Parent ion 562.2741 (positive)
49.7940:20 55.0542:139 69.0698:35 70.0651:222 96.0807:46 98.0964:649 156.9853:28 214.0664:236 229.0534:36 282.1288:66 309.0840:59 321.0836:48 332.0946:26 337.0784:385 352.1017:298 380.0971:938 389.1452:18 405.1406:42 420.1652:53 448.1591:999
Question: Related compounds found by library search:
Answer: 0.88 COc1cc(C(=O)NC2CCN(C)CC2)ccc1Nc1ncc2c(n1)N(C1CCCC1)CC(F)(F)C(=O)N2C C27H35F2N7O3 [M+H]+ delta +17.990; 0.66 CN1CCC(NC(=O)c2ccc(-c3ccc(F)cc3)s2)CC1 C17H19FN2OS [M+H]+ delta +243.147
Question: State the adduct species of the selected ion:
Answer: [M+H]+
Question: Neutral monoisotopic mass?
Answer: 561.2675
Question: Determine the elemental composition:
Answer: C27H34F3N7O3
Question: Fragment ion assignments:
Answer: 448.1591 C21H21F3N5O3+; 420.1652 C20H21F3N5O2+; 380.0971 C16H13F3N5O3+; 352.1017 C15H13F3N5O2+; 214.0664 C13H9FNO+; 98.0964 C6H12N+; 70.0651 C4H8N+; 55.0542 C4H7+
Question: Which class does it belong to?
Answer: Pyrimidodiazepines
Question: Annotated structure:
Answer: COc1cc(C(=O)NC2CCN(C)CC2)c(F)cc1Nc1ncc2c(n1)N(C1CCCC1)CC(F)(F)C(=O)N2C
Question: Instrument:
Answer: Orbitrap ID-X
Question: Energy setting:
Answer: NCE 60%
